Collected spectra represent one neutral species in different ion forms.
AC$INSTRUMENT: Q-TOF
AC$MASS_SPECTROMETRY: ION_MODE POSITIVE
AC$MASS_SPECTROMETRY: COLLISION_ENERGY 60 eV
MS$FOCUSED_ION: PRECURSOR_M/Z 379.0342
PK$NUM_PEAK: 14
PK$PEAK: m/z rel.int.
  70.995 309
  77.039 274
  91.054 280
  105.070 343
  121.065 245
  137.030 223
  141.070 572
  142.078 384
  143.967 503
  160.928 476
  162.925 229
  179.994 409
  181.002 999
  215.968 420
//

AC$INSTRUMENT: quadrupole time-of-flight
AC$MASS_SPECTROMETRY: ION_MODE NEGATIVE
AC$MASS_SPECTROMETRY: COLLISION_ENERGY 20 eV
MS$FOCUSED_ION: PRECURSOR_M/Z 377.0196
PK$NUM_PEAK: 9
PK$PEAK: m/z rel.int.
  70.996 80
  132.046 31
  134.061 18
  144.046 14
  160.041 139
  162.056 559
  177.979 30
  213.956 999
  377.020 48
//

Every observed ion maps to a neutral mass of 378.0269 from 379.0342 as [M+H]+; 378.0269 from 377.0196 as [M-H]-.
1. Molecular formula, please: C17H15ClN2O2S2
2. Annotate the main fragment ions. from the [M-H]- precursor, 213.956 C8H5ClNS2-; 162.056 C9H8NO2-; 132.046 C8H6NO-
3. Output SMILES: Cc1nc(-c2ccc(Cl)s2)sc1C(=O)NCc1cccc(CO)c1
4. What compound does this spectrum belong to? 2-(5-chlorothiophen-2-yl)-N-{[3-(hydroxymethyl)phenyl]methyl}-4-methyl-1,3-thiazole-5-carboxamide
